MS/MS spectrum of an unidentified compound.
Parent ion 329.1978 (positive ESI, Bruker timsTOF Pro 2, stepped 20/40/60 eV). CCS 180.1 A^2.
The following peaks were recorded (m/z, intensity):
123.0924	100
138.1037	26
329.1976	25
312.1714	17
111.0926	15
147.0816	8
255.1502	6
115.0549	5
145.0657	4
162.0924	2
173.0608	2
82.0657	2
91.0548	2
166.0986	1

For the [M+H]+ case the neutral comes to 329.1978 - 1.0073 = 328.1905 Da.
Of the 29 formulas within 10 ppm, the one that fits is C18H24N4O2 (+1.8 ppm, RDBE 9).
Fragment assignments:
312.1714 C18H22N3O2+, loss of ammonia (H3N)
147.0816 C10H11O+, loss of C8H14N4O
145.0657 C10H9O+, loss of C8H16N4O
138.1037 C7H12N3+, loss of C11H13NO2
123.0924 C7H11N2+, loss of C11H14N2O2
115.0549 C9H7+, loss of C9H18N4O2
111.0926 C6H11N2+, loss of C12H14N2O2
Putative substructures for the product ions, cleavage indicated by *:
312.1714 *C1(C(=O)NCc2c(C)nn(C)c2C)CCc2c(OC)cccc21
147.0816 *C1(*)CCc2c(OC)cccc21
145.0657 *C1(*)CCc2c(OC)cccc21
138.1037 *NCc1c(C)nn(C)c1C
The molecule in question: 1-amino-4-methoxy-N-[(1,3,5-trimethyl-1H-pyrazol-4-yl)methyl]-2,3-dihydro-1H-indene-1-carboxamide (C18H24N4O2), SMILES COc1cccc2c1CCC2(N)C(=O)NCc1c(C)nn(C)c1C.
